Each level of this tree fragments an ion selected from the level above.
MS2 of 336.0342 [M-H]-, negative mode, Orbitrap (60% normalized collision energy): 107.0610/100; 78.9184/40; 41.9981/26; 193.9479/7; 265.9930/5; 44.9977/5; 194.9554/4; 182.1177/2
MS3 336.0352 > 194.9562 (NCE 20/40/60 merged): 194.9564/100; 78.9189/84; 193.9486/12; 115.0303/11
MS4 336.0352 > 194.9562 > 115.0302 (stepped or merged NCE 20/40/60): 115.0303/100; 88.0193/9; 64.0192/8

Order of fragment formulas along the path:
C14H15BrN3O2- -(C7H11NO2)-> C7H4BrN2- -(BrH)-> C7H3N2-
{"formula": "C14H16BrN3O2", "smiles": "CN(CC1(O)CCC1)C(=O)c1cc(Br)cc2[nH]cnc12"}
